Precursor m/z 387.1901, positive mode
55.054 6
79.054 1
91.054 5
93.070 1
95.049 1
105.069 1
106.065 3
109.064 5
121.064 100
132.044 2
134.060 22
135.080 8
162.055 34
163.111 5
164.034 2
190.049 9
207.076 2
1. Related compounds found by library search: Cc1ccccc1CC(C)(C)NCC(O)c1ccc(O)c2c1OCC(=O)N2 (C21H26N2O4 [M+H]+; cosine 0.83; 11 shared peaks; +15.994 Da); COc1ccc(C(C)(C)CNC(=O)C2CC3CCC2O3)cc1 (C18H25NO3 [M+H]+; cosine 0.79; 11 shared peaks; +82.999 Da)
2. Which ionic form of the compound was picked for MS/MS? [M+H]+
3. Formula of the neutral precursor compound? C21H26N2O5
4. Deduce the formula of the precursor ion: C21H27N2O5+
5. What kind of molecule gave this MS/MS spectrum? Organoheterocyclic compounds > Benzoxazines > Benzoxazinones
6. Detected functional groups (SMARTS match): lactam, phenol, alcohol, methoxy, secondary amine, benzene ring
7. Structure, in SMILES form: COc1ccc(CC(C)(C)NCC(O)c2cc(O)cc3c2OCC(=O)N3)cc1
8. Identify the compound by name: Olodaterol
9. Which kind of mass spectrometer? Orbitrap ID-X
10. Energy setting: NCE 60
